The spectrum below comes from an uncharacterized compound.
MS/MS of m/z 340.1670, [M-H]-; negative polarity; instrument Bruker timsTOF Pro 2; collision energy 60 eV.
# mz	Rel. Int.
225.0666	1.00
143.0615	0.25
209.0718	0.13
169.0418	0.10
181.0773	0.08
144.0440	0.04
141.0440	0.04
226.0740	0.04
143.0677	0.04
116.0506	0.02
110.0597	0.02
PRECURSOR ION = C19H22N3O3-
FORMULA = C19H23N3O3
RDBE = 10
GROUPS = amide, methoxy, benzene ring, pyridine
SMILES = CCNC(=O)c1cc(NC(=O)C2(COC)CCC2)nc2ccccc12
